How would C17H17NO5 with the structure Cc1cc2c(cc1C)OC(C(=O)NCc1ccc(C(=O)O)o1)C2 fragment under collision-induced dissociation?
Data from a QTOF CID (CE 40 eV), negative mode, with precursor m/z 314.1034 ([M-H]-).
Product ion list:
(96.0446 13) C5H6NO-
(105.0694 2) C8H9-
(132.0591 3) C9H8O-
(145.0646 3) C10H9O-
(147.0815 100) C10H11O-
(172.0765 5) C11H10NO-
(190.0867 33) C11H12NO2-
CCS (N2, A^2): 184.3
